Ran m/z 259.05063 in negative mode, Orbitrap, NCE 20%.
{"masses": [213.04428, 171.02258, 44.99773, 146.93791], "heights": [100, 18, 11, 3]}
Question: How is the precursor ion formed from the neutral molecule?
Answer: [M+HCOO]-
Question: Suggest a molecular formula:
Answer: C7H10N4O2S
Question: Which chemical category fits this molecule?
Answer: Benzene and substituted derivatives / Benzenesulfonamides
Question: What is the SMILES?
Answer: NC(N)=NS(=O)(=O)c1ccc(N)cc1
Question: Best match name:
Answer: sulfaguanidine
